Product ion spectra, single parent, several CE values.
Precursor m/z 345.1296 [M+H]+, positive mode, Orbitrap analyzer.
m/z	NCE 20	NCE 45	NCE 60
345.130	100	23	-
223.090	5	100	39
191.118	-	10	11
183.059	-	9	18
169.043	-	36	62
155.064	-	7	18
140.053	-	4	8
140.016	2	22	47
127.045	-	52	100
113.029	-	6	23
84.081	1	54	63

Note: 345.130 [C15H25N2O3S2+] is the top peak at low CE, replaced by 127.045 [C6H9NS+] once the energy is high.
Question: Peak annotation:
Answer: 223.090 C11H15N2OS+; 183.059 C8H11N2OS+; 169.043 C7H9N2OS+; 155.064 C7H11N2S+; 140.016 C6H6NOS+; 127.045 C6H9NS+; 113.029 C5H7NS+; 84.081 C5H10N+
Question: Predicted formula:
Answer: C15H24N2O3S2
Question: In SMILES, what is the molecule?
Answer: Cc1nc(C)c(C(=O)N2CCC(S(=O)(=O)CC(C)C)CC2)s1
